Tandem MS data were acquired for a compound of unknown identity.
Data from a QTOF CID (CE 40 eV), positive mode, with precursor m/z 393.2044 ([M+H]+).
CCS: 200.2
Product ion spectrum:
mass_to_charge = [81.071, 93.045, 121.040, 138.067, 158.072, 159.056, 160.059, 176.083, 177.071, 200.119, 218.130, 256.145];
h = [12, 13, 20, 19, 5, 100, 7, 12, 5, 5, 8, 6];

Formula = C21H24N6O2
Name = rac-5-methyl-N-[(1R,2R)-2-{6-methylimidazo[1,2-a]pyridine-2-amido}cyclohexyl]pyrazine-2-carboxamide
Smiles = Cc1ccc2nc(C(=O)NC3CCCCC3NC(=O)c3cnc(C)cn3)cn2c1
